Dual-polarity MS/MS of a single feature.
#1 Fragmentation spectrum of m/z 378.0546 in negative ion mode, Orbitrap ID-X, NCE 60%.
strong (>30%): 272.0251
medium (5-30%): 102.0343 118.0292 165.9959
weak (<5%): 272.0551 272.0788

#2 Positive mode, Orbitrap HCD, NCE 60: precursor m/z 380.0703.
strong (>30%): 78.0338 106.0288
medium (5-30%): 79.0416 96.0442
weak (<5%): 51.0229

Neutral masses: 379.0619 from 378.0546 as [M-H]-, 379.0630 from 380.0703 as [M+H]+.
FORMULA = C19H13N3O4S
FRAGMENTS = from the [M+H]+ precursor, 106.0288 C6H4NO+, 96.0442 C5H6NO+, 79.0416 C5H5N+, 78.0338 C5H4N+
SMILES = O=C(Oc1ccc(NC2=NS(=O)(=O)c3ccccc32)cc1)c1cccnc1
